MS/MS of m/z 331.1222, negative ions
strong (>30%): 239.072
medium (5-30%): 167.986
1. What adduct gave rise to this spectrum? [M-H]-
2. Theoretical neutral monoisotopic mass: 332.1292
3. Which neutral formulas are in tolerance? C15H24O6S (+0.4 ppm), C18H21ClN2O2 (+1.0 ppm), C17H21N2O3P (+1.5 ppm), C16H20N4O2S (-3.7 ppm), C24H16N2 (-5.6 ppm); 65 CHNOPSFCl formulas within 10 ppm
4. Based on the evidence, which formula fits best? C18H21ClN2O2
5. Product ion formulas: 239.072 C12H14ClNO2-; 167.986 C7H3ClNO2-
6. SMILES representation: CC(C)(C)CC(=O)Nc1ccc(OCc2cccnc2)c(Cl)c1
7. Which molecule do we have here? N-{3-chloro-4-[(pyridin-3-yl)methoxy]phenyl}-3,3-dimethylbutanamide
8. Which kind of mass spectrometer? Bruker timsTOF Pro 2
9. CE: 20 eV
10. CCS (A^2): 188.8
